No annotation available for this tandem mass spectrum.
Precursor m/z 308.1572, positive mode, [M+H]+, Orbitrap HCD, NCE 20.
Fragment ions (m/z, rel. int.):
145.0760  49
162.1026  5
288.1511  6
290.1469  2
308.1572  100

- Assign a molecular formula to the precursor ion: C16H20F2N3O+
- Losses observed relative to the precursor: FH (hydrogen fluoride) to 288.1511
- From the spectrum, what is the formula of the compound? C16H19F2N3O
- How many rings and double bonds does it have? 8
- Resolved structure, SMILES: O=C(NCCc1nc2ccccc2[nH]1)C1CCCC(F)(F)C1
